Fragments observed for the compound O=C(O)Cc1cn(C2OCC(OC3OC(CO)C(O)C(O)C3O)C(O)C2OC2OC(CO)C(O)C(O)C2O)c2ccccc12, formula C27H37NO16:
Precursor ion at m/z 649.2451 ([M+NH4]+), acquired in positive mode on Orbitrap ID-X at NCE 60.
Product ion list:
strong (>30%): 130.0650 172.0759
medium (5-30%): 85.0281 144.0808 97.0282 176.0710 73.0281 69.0332
